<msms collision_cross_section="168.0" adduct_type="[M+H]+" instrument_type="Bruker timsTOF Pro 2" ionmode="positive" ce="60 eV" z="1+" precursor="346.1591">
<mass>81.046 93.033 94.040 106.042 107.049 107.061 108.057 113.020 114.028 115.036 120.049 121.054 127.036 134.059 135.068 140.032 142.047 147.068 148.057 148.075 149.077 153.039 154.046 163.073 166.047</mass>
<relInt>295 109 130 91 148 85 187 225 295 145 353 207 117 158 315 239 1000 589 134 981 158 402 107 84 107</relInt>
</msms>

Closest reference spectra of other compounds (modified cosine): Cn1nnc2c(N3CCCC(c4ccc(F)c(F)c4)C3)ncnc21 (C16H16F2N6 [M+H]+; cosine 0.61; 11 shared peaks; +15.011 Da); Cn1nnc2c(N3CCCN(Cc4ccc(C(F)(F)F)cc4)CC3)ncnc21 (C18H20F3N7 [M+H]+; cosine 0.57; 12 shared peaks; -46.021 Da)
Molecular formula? C16H17F2N7
Assign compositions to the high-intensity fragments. 153.039 C8H5F2N+; 148.057 C9H7FN+; 142.047 C7H6F2N+; 140.032 C7H4F2N+; 127.036 C7H5F2+; 115.036 C6H5F2+; 114.028 C6H4F2+; 113.020 C6H3F2+
Structure, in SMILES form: Cn1nnc2c(N3CCCN(c4ccc(F)c(F)c4)CC3)ncnc21
